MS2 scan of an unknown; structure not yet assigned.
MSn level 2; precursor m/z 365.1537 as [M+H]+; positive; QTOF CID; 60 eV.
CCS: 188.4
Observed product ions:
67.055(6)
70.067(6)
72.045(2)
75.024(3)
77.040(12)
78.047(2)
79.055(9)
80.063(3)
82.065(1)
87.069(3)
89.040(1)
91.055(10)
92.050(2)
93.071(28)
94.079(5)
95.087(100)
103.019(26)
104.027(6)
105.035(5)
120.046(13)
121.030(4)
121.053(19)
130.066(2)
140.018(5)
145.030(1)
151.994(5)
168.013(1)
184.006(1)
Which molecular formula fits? C18H24N2O4S. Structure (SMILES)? S(=O)(=O)(CC(=O)N(C)C)c1ccc(C(=O)N2C3CCC2(C)CC3)cc1.
